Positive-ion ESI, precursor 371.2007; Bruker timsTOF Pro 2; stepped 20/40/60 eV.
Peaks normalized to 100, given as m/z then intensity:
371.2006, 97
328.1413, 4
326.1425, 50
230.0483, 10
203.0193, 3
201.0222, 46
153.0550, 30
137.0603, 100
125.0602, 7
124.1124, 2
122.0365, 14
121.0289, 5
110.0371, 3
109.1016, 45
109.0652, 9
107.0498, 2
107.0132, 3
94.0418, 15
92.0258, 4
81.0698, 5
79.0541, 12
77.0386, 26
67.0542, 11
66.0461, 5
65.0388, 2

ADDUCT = [M+H]+
FORMULA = C18H30N2O4S
SMILES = COc1ccc(S(=O)(=O)NCC2(N(C)C)CCCC(C)C2)cc1OC
